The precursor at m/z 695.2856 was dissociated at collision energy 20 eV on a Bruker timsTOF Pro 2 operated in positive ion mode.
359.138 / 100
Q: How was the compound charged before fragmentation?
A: [2M+Na]+
Q: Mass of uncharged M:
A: 336.1474
Q: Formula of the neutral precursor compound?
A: C20H20N2O3
